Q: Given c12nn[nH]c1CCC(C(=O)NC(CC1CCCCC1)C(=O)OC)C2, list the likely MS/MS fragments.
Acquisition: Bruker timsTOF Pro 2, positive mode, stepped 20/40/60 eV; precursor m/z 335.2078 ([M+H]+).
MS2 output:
mz:335.2082 i:100 id:C17H27N4O3+
mz:307.2025 i:74
mz:126.1284 i:67 id:C8H16N+
mz:275.1877 i:45 id:C15H23N4O+
mz:96.0814 i:40 id:C6H10N+
mz:94.0655 i:38 id:C6H8N+
mz:247.1817 i:32
mz:186.1494 i:23 id:C10H20NO2+
mz:122.0662 i:23
mz:77.0388 i:10
mz:303.1828 i:9 id:C16H23N4O2+
mz:109.1016 i:8 id:C8H13+
mz:79.0546 i:6 id:C6H7+
mz:83.0856 i:6 id:C6H11+
mz:184.1337 i:5 id:C10H18NO2+
mz:139.0870 i:4
CCS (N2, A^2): 189.0
